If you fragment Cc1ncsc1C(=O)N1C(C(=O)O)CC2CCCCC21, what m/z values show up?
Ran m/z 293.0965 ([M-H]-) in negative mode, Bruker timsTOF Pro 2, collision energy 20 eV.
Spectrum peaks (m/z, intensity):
293.0962 | 100 C14H17N2O3S-; 249.1064 | 71 C13H17N2OS-; 98.0063 | 52 C4H4NS-; 222.0958 | 21 C12H16NOS-; 150.0926 | 6 C9H12NO-; 70.9953 | 5; 221.0753 | 2 C11H13N2OS-
CCS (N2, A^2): 179.2
